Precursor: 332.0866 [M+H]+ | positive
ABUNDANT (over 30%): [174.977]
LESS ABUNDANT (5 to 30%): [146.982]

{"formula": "C15H16ClF2NO3", "groups": "carboxylic acid, amide, benzene ring, aryl fluoride, aryl chloride", "smiles": "Fc1cc(Cl)c(C(=O)N2CCCC(CC(=O)O)CC2)cc1F", "name": "2-[1-(2-chloro-4,5-difluorobenzoyl)azepan-4-yl]acetic acid", "instrument": "Bruker timsTOF Pro 2", "collision_energy": "40 eV", "ccs": "167.8"}
